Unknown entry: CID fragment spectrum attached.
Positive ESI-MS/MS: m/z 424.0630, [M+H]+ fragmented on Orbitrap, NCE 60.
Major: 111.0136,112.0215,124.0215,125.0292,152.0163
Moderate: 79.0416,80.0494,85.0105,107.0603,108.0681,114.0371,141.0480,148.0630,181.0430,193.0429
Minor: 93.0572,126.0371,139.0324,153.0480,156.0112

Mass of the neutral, [M+H]+ basis: 424.0630 - 1.0073 = 423.0557 Da
Against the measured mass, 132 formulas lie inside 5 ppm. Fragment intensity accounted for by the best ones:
C20H14ClN5O2S +0.1 ppm, 100%
C17H17N3O6S2 -0.4 ppm, 100%
C13H13F4N7OS2 -0.4 ppm, 100%
Fragment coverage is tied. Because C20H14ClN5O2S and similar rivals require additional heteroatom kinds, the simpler C17H17N3O6S2 is chosen (-0.4 ppm; RDBE 11).
Explaining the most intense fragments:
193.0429 C9H9N2OS+, loss of C8H9NO5S
181.0430 C8H9N2OS+, loss of C9H9NO5S
152.0163 C7H6NOS+, loss of C10H12N2O5S
141.0480 C6H9N2S+, loss of C11H9NO6S
125.0292 C6H7NS+, loss of C11H11N2O6S
124.0215 C6H6NS+, loss of C11H12N2O6S
112.0215 C5H6NS+, loss of C12H12N2O6S
111.0136 C5H5NS+, loss of C12H13N2O6S
80.0494 C5H6N+, loss of C12H12N2O6S2
Fragments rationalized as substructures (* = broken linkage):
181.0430 *C(*)NC(=O)CSc1ccncc1
152.0163 *C(=O)CSc1ccncc1
125.0292 *CSc1ccncc1
124.0215 *CSc1ccncc1
Likely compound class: Amino acids, peptides, and analogues
Result: cephapirin | C17H17N3O6S2 | CC(=O)OCC1=C(C(=O)O)N2C(=O)C(NC(=O)CSc3ccncc3)C2SC1
